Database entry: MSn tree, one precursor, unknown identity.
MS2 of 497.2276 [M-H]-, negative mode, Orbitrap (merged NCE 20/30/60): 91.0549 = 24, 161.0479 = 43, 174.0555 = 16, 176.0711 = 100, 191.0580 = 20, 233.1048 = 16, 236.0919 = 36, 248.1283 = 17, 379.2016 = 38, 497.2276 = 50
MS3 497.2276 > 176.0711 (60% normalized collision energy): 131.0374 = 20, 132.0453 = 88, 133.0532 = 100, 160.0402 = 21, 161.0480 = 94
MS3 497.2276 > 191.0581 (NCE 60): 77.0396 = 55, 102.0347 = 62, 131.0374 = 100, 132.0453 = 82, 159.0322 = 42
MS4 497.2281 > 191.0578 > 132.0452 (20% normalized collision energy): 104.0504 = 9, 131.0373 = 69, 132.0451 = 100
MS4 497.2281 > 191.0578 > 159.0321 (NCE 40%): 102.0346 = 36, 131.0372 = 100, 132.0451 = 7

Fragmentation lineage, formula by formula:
C27H33N2O7- -(C17H23NO5)-> C10H10NO2-
C27H33N2O7- -(C17H24NO4)-> C10H9NO3- -(C2H3O2)-> C8H6NO-
C27H33N2O7- -(C17H24NO4)-> C10H9NO3- -(CH4O)-> C9H5NO2-
Q: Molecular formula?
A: C27H34N2O7
Q: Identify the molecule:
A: Moexipril
Q: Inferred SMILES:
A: CCOC(=O)C(CCc1ccccc1)NC(C)C(=O)N1Cc2cc(OC)c(OC)cc2CC1C(=O)O
